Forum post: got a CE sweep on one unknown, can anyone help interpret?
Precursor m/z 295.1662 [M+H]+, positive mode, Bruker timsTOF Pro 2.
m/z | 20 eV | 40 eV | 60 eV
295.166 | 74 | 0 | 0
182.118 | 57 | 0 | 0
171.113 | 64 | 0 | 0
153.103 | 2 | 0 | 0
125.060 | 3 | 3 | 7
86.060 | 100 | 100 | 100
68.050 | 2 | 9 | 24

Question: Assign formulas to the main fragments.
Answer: 182.118 C10H16NO2+, 171.113 C8H15N2O2+, 86.060 C4H8NO+, 68.050 C4H6N+
Question: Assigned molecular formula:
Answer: C15H22N2O4
Question: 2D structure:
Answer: COc1cccc(OC(C)CNC(=O)C2CC(O)CN2)c1
